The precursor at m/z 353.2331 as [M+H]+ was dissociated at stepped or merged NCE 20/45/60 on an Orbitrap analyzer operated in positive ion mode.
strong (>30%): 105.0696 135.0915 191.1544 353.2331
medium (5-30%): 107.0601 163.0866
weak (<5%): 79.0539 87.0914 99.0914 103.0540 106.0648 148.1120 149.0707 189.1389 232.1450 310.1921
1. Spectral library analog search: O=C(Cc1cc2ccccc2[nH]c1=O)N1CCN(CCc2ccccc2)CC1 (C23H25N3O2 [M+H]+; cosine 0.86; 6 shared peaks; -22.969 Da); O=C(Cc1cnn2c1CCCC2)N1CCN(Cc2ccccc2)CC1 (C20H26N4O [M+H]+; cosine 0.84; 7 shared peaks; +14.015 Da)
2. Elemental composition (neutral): C21H28N4O
3. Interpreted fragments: 191.1544 C12H19N2+, 135.0915 C8H11N2+, 105.0696 C8H9+
4. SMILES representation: O=C(Cc1cnn2c1CCCC2)N1CCN(CCc2ccccc2)CC1
